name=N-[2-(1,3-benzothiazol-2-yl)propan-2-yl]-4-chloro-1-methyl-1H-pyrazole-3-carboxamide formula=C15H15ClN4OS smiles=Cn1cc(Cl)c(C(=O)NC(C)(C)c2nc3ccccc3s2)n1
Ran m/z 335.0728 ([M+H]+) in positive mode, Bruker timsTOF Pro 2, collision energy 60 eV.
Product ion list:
65.039 = 22
104.050 = 21
109.011 = 908
136.022 = 820 C7H6NS+
143.001 = 519 C5H4ClN2O+
143.073 = 47
148.022 = 353
160.022 = 37 C9H6NS+
161.029 = 31 C9H7NS+
174.037 = 28 C10H8NS+
175.046 = 34 C10H9NS+
176.053 = 999 C10H10NS+
